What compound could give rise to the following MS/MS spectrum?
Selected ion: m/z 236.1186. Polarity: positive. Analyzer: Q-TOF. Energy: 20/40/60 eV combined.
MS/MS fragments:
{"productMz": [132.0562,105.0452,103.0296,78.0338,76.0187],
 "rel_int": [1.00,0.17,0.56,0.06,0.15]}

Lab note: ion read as [M+H]+, so M = 236.1186 - 1.0073 = 235.1113 Da.
Q: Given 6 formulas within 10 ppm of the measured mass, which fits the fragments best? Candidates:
C15H13N3 +1.6 ppm, 100%
C7H14F5N3 +2.3 ppm, 0%
C12H14FN3O -3.3 ppm, 100%
C14H18ClN -6.2 ppm, 100%
Parsimony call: C15H13N3 (+1.6 ppm, RDBE 11) beats C14H18ClN, which covers the fragments equally but needs more heteroatom kinds.
My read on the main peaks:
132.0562 C7H6N3+, loss of C8H8
105.0452 C6H5N2+, loss of C9H9N
103.0296 C6H3N2+, loss of C9H11N
78.0338 C5H4N+, loss of C10H10N2
76.0187 C5H2N+, loss of C10H12N2
Matched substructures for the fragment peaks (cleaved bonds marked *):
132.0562 *CN(*)c1ccc(C#N)cn1
105.0452 *c1ccc(C#N)cn1
103.0296 *c1ccc(C#N)cn1
78.0338 *c1ccc(*)nc1
Our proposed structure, N#Cc1ccc(N2CCC2c2ccccc2)nc1, matches the formula C15H13N3.
